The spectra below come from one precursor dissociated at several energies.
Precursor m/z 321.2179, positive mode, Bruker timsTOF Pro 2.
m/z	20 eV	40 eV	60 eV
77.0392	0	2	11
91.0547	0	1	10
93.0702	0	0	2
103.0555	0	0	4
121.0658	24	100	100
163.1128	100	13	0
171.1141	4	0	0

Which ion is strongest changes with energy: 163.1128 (C11H15O+) at the low end, 121.0658 (C8H9O+) at the high end.
Question: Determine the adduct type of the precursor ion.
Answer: [M+H]+
Question: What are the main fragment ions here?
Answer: 163.1128 C11H15O+, 121.0658 C8H9O+, 77.0392 C6H5+
Question: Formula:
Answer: C18H28N2O3
Question: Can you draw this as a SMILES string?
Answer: CCCOc1ccc(CNC(=O)C(N)C2CCOCC2)c(C)c1
